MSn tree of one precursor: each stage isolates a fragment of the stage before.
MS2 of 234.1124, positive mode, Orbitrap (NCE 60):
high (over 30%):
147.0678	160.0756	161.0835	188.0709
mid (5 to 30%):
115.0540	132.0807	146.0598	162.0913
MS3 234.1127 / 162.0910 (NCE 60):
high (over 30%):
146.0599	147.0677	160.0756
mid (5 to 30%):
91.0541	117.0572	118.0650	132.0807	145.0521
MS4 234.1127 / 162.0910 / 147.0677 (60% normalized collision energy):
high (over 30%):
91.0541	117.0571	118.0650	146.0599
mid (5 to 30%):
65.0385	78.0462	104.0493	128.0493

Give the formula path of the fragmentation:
C13H16NO3+, minus C3H4O2 gives C10H12NO+, minus CH3 gives C9H9NO+
1. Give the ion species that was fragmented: [M+H]+
2. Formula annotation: C13H15NO3
3. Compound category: Indoles and derivatives / Indolecarboxylic acids and derivatives
4. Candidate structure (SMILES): CCOC(=O)c1c(C)n(C)c2ccc(O)cc12
5. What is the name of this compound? Mecarbinate
